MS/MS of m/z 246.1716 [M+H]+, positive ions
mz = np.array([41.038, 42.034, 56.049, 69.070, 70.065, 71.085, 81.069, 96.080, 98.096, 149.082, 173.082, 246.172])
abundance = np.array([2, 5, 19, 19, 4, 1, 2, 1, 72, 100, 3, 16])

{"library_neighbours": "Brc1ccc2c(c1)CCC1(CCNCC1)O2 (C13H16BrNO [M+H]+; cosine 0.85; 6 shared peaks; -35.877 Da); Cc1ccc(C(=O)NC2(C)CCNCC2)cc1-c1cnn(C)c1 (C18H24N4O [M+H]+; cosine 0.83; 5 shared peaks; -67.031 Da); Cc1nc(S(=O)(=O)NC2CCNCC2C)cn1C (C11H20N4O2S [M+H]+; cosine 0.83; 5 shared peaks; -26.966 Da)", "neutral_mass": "245.1640", "formula": "C13H19N5", "fragments": "149.082 C7H9N4+; 98.096 C6H12N+; 69.070 C5H9+; 56.049 C3H6N+; 42.034 C2H4N+", "smiles": "c1(N(C)C2CNCCC2C)ncnc2[nH]ccc12", "instrument": "Orbitrap ID-X", "collision_energy": "45% (normalized)"}
